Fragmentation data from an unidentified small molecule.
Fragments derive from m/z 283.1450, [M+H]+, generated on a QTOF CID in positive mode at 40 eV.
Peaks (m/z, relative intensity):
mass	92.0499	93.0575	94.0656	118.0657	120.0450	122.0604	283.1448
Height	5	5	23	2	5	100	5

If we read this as [M+H]+, the neutral should be 283.1450 - 1.0073 = 282.1377 Da.
Taking C17H18N2O2 from the 22 candidates at 10 ppm (+3.2 ppm error, RDBE 10).
Working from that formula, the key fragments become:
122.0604 C7H8NO+, loss of C10H11NO
120.0450 C7H6NO+, loss of C10H13NO
94.0656 C6H8N+, loss of C11H11NO2
93.0575 C6H7N+, loss of C11H12NO2
92.0499 C6H6N+, loss of C11H13NO2
Give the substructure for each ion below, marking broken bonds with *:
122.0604 *C(=O)c1ccc(C)nc1
120.0450 *C(=O)c1ccc(C)nc1
94.0656 *c1ccc(C)nc1
93.0575 *c1ccc(C)nc1
Match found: C17H18N2O2 / Cc1ccc(C(=O)N2CCOC(c3ccccc3)C2)cn1
